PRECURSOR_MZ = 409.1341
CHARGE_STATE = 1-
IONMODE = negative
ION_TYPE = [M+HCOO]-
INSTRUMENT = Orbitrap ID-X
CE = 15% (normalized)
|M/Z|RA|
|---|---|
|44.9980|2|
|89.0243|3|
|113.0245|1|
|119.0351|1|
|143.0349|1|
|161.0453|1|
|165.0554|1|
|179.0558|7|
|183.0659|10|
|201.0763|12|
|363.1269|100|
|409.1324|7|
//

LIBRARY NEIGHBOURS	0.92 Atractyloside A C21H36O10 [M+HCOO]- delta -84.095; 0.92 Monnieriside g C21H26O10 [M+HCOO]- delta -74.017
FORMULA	C15H24O10
NP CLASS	Terpenoids / Monoterpenoids
SMILES	CC1(O)CC(O)C2(O)C=COC(OC3OC(CO)C(O)C(O)C3O)C12
NAME	Harpagide
REPORTED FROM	Scrophularia ningpoensis, Harpagophytum procumbens, among others
